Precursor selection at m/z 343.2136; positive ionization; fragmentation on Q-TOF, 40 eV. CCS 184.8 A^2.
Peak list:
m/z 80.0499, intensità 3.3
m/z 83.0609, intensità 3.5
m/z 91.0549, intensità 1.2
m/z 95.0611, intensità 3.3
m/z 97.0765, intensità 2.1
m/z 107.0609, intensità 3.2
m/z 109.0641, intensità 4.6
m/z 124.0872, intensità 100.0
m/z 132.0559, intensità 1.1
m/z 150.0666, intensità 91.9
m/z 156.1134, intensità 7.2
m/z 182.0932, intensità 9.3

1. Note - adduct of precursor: [M+H]+
2. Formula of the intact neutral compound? C19H26N4O2
3. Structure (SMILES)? n1(C)nc(CCOC)cc1NC(=O)NCC1CC(c2ccccc2)C1
4. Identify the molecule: 1-[3-(2-methoxyethyl)-1-methyl-1H-pyrazol-5-yl]-3-[(3-phenylcyclobutyl)methyl]urea
